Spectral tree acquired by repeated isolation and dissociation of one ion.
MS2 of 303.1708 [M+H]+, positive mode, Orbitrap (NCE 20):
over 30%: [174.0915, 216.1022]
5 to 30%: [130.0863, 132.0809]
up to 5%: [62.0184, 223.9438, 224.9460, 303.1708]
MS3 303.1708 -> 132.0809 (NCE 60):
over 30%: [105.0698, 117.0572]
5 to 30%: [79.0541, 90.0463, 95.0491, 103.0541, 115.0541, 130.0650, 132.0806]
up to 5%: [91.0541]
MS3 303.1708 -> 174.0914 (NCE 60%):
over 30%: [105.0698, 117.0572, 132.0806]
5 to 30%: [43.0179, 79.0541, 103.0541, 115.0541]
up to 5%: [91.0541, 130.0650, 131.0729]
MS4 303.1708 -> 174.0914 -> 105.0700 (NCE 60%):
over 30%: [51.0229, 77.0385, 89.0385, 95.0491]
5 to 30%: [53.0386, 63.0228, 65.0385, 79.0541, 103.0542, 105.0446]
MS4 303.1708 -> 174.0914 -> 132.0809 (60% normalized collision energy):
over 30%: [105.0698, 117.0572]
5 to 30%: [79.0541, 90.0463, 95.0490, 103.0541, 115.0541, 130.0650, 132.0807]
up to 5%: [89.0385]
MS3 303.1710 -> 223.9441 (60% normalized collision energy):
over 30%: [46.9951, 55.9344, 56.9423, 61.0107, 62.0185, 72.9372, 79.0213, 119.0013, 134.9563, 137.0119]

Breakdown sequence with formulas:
C17H23N2O3+ -(C8H13NO3)-> C9H10N+
C17H23N2O3+ -(C6H11NO2)-> C11H12NO+ -(C3H3NO)-> C8H9+
C17H23N2O3+ -(C6H11NO2)-> C11H12NO+ -(C2H2O)-> C9H10N+
1. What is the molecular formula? C17H22N2O3
2. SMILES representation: CC(=O)N1CCc2ccccc2C1CC(=O)N1CC(C)(O)C1
